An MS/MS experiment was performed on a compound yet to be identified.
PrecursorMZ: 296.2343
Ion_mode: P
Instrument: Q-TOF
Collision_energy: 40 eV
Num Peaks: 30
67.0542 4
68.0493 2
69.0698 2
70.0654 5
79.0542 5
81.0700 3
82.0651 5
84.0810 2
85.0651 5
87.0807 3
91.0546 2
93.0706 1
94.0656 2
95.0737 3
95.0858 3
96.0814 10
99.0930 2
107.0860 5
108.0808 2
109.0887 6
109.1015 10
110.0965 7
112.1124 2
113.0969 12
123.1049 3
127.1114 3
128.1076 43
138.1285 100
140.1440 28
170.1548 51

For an [M+H]+ ion, the uncharged species has mass 296.2343 - 1.0073 = 295.2270 Da.
How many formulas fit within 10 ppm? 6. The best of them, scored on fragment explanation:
C9H29N9S +1.2 ppm, 11%
C16H29N3O2 +3.5 ppm, 93%
C11H27F2N7 -8.7 ppm, 14%
C9H26FN9O +8.8 ppm, 34%
C16H29N3O2 explains m/z 170.1548 as C10H20NO+, a fragment for which C9H26FN9O has no subformula.
The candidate C16H29N3O2 wins on explained fragment intensity; error +3.5 ppm, RDBE 4.
Key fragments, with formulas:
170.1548 C10H20NO+, loss of C6H10N2O
140.1440 C9H18N+, loss of C7H12N2O2
138.1285 C9H16N+, loss of C7H14N2O2
128.1076 C7H14NO+, loss of C9H16N2O
113.0969 C7H13O+, loss of C9H17N3O
110.0965 C7H12N+, loss of C9H18N2O2
109.1015 C8H13+, loss of C8H17N3O2
109.0887 C7H11N+, loss of C9H19N2O2
96.0814 C6H10N+, loss of C10H20N2O2
So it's CCCC1(COC)CCCN1Cc1nc(CC(C)C)no1, which fits C16H29N3O2.
